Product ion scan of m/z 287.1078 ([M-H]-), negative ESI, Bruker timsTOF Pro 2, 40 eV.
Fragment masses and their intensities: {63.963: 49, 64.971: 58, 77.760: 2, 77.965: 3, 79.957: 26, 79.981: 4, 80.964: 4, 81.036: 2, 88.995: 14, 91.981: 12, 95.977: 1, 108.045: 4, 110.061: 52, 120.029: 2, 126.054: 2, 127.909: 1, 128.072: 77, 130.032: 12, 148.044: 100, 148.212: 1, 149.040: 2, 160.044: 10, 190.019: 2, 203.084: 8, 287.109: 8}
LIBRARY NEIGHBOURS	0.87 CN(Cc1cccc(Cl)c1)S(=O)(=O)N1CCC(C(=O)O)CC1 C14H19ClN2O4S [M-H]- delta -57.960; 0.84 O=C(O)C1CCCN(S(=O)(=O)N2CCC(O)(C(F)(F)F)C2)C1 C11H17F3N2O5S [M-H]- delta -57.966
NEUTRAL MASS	288.1144
FORMULA	C12H20N2O4S
FRAGMENTS	148.044 C5H10NO2S-, 130.032 C5H8NOS-, 128.072 C6H10NO2-, 110.061 C6H8NO-, 88.995 C2H3NOS-, 79.957 O3S-, 64.971 HO2S-, 63.963 O2S-
SMILES	N1(S(=O)(=O)N(CC=C)CC=C)CCC(C(=O)O)CC1
NAME	1-[bis(prop-2-en-1-yl)sulfamoyl]piperidine-4-carboxylic acid
